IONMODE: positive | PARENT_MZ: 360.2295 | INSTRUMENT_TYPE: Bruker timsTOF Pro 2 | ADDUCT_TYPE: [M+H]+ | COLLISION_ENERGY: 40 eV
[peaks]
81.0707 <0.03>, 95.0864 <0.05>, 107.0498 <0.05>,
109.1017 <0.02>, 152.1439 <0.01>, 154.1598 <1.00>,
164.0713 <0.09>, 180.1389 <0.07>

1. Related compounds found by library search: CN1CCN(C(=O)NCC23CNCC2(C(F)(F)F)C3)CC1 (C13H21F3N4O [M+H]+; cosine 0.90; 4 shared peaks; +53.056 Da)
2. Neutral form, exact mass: 359.2209
3. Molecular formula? C20H29N3O3
4. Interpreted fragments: 180.1389 C11H18NO+; 164.0713 C9H10NO2+; 154.1598 C10H20N+; 107.0498 C7H7O+; 95.0864 C7H11+
5. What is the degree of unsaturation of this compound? 8
6. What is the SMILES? NC(=O)COc1cccc(CNC(=O)N2CCC(C3CCCC3)CC2)c1
